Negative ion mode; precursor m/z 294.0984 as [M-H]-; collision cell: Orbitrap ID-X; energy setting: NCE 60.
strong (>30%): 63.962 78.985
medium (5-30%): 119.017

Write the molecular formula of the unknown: C12H19F2NO3S
Can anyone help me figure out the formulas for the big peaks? 119.017 C4H7O2S-, 78.985 CH3O2S-, 63.962 O2S-
SMILES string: CS(=O)(=O)C1(CNC(=O)C2CCCC(F)(F)C2)CC1
